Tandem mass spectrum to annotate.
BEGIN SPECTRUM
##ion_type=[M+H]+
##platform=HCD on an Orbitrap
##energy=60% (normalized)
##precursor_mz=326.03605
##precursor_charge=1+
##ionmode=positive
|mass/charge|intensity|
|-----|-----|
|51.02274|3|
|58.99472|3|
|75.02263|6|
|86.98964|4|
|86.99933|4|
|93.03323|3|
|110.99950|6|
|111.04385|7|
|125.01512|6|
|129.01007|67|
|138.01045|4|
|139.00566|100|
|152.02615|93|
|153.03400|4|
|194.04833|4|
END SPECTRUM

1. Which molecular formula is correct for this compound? C13H12ClN3O3S
2. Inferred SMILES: CC(=NNC1=NC(=O)C(CC(=O)O)S1)c1ccc(Cl)cc1
